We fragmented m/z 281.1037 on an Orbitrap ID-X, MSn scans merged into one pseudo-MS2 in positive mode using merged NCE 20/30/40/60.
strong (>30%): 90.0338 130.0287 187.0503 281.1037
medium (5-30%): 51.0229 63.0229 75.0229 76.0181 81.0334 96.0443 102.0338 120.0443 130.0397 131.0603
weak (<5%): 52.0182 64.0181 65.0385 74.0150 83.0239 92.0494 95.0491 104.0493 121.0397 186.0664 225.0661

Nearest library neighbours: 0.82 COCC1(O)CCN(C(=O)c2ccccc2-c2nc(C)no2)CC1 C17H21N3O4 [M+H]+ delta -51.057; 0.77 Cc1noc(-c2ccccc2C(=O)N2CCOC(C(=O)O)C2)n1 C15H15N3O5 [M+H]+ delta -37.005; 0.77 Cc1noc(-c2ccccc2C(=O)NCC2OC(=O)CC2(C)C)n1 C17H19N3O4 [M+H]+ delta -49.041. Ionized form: [M+H]+. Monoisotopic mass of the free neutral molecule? 280.0960. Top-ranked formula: C15H12N4O2. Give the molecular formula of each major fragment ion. 187.0503 C10H7N2O2+, 130.0287 C8H4NO+, 90.0338 C6H4N+. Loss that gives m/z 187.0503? C5H6N2. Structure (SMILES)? Cc1noc(-c2ccccc2C(=O)Nc2ccncc2)n1.
